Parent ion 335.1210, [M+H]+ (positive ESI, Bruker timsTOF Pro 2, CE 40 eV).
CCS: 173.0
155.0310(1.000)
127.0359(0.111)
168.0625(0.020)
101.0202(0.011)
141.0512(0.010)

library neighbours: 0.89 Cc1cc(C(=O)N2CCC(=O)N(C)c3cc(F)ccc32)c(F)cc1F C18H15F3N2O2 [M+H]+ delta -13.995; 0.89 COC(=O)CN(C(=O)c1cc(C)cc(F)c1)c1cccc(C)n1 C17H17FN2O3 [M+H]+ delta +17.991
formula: C17H16F2N2O3
fragments: 155.0310 C8H5F2O+; 127.0359 C7H5F2+
smiles: c1c(F)c(C)cc(C(=O)N(CC(=O)OC)c2cccc(C)n2)c1F
